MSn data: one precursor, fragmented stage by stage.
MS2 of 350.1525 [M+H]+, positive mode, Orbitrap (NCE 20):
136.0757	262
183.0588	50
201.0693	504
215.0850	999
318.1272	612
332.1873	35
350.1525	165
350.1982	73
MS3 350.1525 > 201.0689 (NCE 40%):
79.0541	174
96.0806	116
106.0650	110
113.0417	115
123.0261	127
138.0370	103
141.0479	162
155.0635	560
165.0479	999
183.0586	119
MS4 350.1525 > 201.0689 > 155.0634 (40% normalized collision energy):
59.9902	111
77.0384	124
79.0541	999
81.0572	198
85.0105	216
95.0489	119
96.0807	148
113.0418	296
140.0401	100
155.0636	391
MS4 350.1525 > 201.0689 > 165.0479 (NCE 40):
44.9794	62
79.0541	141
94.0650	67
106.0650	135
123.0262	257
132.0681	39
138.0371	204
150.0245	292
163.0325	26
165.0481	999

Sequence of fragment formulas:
C17H24N3O3S+ -(C9H11NO)-> C8H13N2O2S+ -(CH2O2)-> C7H11N2S+
C17H24N3O3S+ -(C9H11NO)-> C8H13N2O2S+ -(H4O2)-> C8H9N2S+
What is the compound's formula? C17H23N3O3S. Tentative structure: CC(C)Cc1sc(NC(=O)CCCn2cccc2)nc1C(=O)OC.
